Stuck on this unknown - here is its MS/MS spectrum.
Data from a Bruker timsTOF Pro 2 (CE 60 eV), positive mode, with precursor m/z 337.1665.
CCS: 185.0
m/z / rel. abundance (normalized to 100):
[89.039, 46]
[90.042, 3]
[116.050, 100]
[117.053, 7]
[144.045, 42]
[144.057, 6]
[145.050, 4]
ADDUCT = [M+H]+
FORMULA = C19H20N4O2
SMILES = Cc1nnc(C23CCCC2CN(C(=O)c2ccc(C)c(C#N)c2)C3)o1
